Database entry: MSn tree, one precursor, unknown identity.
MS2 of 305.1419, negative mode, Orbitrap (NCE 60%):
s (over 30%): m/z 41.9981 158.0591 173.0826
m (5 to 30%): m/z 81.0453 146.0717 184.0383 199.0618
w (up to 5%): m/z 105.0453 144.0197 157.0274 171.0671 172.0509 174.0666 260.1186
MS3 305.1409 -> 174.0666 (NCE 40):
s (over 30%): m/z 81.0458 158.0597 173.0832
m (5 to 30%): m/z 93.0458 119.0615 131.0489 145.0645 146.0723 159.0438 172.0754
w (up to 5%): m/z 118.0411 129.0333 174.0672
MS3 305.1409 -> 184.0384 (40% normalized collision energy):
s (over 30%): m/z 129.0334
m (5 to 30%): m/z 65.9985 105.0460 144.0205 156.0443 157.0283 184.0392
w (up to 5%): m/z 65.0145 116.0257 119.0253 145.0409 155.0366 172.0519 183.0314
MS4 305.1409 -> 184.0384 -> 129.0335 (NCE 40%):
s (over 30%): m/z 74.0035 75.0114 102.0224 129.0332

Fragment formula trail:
C18H17N4O- -(C9H13)-> C9H4N4O- -(C2HNO)-> C7H3N3-
Q: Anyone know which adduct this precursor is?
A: [M-H]-
Q: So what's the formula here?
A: C18H18N4O
Q: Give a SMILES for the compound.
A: Cc1ccc(C)c(C(=O)Nc2ccc(-n3ccnc3C)nc2)c1
